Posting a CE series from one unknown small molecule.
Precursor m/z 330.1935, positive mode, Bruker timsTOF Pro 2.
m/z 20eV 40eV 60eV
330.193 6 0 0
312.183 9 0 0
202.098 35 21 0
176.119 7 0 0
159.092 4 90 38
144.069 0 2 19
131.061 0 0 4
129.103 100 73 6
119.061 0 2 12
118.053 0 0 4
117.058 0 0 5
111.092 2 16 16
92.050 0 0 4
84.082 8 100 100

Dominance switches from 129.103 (C6H13N2O+) to 84.082 (C5H10N+) across the collision energy range.
1. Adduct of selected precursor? [M+H]+
2. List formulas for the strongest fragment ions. 202.098 C11H12N3O+; 159.092 C10H11N2+; 144.069 C9H8N2+; 129.103 C6H13N2O+; 119.061 C7H7N2+; 111.092 C6H11N2+; 84.082 C5H10N+
3. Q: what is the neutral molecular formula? C17H23N5O2
4. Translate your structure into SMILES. O=C(NCCc1nn(C)c2ccccc12)NC1C(=O)NCCC1C
